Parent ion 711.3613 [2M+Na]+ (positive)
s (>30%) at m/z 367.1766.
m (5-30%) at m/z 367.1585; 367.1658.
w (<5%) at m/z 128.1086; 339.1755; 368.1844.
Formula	C18H24N4O3
Smiles	COC1CC(CN(C)C(=O)c2cnc3cc(C)ccn3c2=O)N(C)C1
Instrument	Bruker timsTOF Pro 2
Collision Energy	stepped 20/40/60 eV
Ccs	252.5
